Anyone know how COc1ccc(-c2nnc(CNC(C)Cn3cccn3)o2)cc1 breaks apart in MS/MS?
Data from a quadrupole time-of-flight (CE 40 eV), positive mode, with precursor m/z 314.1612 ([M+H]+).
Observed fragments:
[69.045:3; 70.065:100; 81.045:16; 107.050:4; 109.076:46; 122.060:4; 133.065:3; 134.061:4; 135.045:33; 138.103:98; 150.055:6; 177.066:32]
